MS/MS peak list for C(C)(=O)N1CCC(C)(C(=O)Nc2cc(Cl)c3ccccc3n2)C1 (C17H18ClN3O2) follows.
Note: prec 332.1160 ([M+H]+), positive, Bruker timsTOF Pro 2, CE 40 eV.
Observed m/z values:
* 272.0953 / 2.2
* 191.0376 / 15.1
* 179.0372 / 5.2
* 162.0112 / 3.3
* 126.0918 / 7.9
* 84.0816 / 100.0
* 82.0659 / 2.4
CCS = 173.8
